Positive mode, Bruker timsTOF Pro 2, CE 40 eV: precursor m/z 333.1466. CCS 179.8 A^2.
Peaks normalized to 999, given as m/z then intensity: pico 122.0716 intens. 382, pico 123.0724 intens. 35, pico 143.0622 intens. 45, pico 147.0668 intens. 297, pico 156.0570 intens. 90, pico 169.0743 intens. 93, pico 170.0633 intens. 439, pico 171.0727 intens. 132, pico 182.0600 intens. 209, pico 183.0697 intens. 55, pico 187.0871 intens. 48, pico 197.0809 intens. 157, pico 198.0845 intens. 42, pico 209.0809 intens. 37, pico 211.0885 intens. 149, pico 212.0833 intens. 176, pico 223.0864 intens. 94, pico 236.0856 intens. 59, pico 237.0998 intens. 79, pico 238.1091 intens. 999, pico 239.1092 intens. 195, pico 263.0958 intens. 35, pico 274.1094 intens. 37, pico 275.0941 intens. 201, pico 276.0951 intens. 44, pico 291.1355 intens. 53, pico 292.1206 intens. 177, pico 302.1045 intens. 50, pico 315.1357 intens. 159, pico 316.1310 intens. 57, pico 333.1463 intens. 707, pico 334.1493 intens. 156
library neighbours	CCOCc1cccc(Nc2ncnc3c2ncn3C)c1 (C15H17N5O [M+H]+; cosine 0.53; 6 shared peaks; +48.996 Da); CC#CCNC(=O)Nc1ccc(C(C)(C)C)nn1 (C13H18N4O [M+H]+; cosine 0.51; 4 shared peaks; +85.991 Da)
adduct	[M+H]+
formula	C18H16N6O
neutral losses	H2O (water) to 315.1357
smiles	Cc1nc(Nc2cccc(Oc3ccccn3)c2)c2cnn(C)c2n1
